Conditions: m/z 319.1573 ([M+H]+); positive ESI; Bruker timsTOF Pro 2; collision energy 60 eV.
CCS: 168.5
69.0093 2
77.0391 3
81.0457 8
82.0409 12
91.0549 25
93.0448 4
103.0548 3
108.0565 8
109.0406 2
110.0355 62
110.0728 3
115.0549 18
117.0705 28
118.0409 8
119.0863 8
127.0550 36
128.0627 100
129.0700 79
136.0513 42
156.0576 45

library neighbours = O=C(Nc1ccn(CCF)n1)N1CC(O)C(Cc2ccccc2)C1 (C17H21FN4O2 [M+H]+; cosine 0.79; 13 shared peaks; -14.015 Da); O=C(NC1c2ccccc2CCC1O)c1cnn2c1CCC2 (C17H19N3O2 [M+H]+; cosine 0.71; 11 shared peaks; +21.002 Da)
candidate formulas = C13H20F2N4O3 (-1.0 ppm), C16H19FN4O2 (+2.6 ppm), C16H27FOS2 (+4.0 ppm), C10H21F3N4O4 (-4.6 ppm), C16H28ClO2P (-4.8 ppm); 36 CHNOPSFCl formulas within 10 ppm
formula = C16H19FN4O2
fragments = 156.0576 C6H7FN3O+; 129.0700 C10H9+; 128.0627 C5H7FN3+; 93.0448 C5H5N2+
groups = alcohol; urea; benzene ring; pyrazole
smiles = O=C(Nc1ccn(CCF)n1)NC1c2ccccc2CCC1O
